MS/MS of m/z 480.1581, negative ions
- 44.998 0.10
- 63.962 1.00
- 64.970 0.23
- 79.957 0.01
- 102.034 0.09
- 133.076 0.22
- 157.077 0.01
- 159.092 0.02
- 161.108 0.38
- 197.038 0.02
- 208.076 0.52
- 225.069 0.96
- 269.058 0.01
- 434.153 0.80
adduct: [M+HCOO]-
formula: C24H25N3O3S
rdbe: 14
smiles: Cc1ccc(N2CCCS2(=O)=O)cc1NC(=O)NC(c1ccccc1)c1ccccc1
instrument: Orbitrap ID-X
collision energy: stepped or merged NCE 15/20/60
